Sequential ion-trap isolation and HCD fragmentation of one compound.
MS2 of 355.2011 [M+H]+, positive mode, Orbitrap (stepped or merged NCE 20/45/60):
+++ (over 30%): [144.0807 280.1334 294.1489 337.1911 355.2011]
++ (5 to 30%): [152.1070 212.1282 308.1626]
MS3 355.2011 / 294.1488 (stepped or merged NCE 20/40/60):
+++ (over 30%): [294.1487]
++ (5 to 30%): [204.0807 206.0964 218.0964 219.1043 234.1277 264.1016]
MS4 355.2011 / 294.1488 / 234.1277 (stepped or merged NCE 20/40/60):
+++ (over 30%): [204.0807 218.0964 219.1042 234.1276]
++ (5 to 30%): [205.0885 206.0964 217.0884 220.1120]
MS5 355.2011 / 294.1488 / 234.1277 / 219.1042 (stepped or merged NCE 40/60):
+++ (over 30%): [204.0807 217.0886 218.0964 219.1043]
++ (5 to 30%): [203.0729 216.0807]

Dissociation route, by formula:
C21H27N2O3+, minus C2H7NO gives C19H20NO2+, minus C2H4O2 gives C17H16N+, minus CH3 gives C16H13N+
{"formula": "C21H26N2O3", "np_class": "Alkaloids; Tryptophan alkaloids; Aspidosperma-Iboga hybrid type (Vinca alkaloids)", "smiles": "CCC12CCCN3CCc4c(n(c5ccccc45)C(O)(C(=O)OC)C1)C32", "name": "vincamine", "reported_from": "Vinca minor, Vinca major, Vinca erecta, Vinca herbacea, among others"}
